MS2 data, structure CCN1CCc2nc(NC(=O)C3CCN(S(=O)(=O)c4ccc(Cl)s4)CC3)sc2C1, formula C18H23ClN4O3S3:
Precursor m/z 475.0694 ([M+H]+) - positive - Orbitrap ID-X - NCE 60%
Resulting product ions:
58.0651	37
82.0651	11
98.0600	2
100.0215	3
104.9560	2
127.0324	100
132.9509	6
180.9179	84
200.0294	4
209.9445	29
263.9912	11
